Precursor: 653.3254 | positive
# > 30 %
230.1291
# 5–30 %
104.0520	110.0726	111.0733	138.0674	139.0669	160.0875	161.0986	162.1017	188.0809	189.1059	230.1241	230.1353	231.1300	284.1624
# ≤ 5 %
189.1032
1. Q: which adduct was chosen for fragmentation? [2M+H]+
2. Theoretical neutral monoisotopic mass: 326.1604
3. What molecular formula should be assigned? C15H18N8O
4. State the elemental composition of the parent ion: C30H37N16O2+
5. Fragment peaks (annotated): 138.0674 C6H8N3O+, 110.0726 C5H8N3+
6. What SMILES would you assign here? Cc1ccc(NC(=O)CCCn2cncn2)cc1-n1nnnc1C
7. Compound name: N-[4-methyl-3-(5-methyl-1H-1,2,3,4-tetrazol-1-yl)phenyl]-4-(1H-1,2,4-triazol-1-yl)butanamide
8. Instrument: Bruker timsTOF Pro 2
9. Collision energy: 60 eV
10. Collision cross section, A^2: 235.8
